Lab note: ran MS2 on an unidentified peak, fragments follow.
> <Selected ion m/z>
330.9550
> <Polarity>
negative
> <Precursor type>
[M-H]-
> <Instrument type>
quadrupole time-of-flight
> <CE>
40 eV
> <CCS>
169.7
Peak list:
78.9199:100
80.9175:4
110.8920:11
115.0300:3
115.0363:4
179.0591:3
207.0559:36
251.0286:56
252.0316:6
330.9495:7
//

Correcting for [M-H]-, the parent compound comes out at 330.9550 + 1.0073 = 331.9623 Da.
Elemental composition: C14H9BrN2OS, +1.1 ppm, RDBE 11.
Fragment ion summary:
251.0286 C14H7N2OS-, loss of hydrogen bromide (BrH)
78.9199 Br-, loss of C14H8N2OS; bromide
Which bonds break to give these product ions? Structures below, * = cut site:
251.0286 *c1csc(C=Cc2nc3ccccc3c(=O)[nH]2)c1
Formula C14H9BrN2OS - structure c1ccc2c(=O)[nH]c(C=Cc3cc(Br)cs3)nc2c1.
